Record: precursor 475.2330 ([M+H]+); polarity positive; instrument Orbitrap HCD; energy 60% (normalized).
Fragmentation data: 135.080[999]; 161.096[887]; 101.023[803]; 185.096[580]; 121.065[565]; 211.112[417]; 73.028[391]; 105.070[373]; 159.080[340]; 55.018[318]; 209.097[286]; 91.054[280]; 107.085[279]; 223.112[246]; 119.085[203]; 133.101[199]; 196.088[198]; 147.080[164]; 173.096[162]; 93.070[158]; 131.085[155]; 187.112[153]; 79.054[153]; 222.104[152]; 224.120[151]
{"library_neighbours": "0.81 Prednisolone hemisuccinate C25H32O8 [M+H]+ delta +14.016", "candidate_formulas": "C13H32F5N8O3P (+0.4 ppm), C22H30F4N4O3 (+0.7 ppm), C26H34O8 (+0.7 ppm), C26H38Cl2F2O (-2.2 ppm); 99 CHNOPSFCl formulas within 5 ppm", "formula": "C26H34O8", "fragments": "211.112 C15H15O+; 185.096 C13H13O+; 161.096 C11H13O+; 135.080 C9H11O+; 121.065 C8H9O+; 105.070 C8H9+; 101.023 C4H5O3+; 73.028 C3H5O2+", "class": "Pregnane steroids", "smiles": "CC1CC2C(C(O)CC3(C)C2CCC3(O)C(=O)COC(=O)CCC(=O)O)C2(C)C=CC(=O)C=C12", "name": "Methylprednisolone hemisuccinate"}
